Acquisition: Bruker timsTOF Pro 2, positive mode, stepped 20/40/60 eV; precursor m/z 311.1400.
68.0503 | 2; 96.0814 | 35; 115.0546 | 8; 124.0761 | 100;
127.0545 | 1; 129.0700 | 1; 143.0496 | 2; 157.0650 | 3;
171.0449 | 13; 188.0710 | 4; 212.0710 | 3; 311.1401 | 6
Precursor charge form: [M+H]+. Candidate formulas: C18H18N2O3 (+3.2 ppm), C10H22N4O5S (+5.3 ppm), C8H22N8OS2 (-9.9 ppm); 39 CHNOPSFCl formulas within 10 ppm. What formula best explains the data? C18H18N2O3. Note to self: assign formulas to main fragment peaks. 188.0710 C11H10NO2+, 171.0449 C11H7O2+, 124.0761 C7H10NO+, 115.0546 C9H7+, 96.0814 C6H10N+. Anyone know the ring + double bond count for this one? 11. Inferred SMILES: O=C(NC1CC(=O)N(C2CC2)C1)c1cccc(-c2ccoc2)c1. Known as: N-(1-cyclopropyl-5-oxopyrrolidin-3-yl)-3-(furan-3-yl)benzamide.
